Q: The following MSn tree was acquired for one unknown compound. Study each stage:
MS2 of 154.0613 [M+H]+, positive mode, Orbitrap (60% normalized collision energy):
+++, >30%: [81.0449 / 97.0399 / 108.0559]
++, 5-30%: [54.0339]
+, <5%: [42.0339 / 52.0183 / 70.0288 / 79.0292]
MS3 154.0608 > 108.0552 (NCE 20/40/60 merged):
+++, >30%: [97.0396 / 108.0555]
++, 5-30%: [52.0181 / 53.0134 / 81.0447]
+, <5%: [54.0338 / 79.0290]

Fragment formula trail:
C6H8N3O2+ -(CH2O2)-> C5H6N3+
{"formula": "C6H7N3O2", "smiles": "c1(NCC(=O)O)ncccn1"}
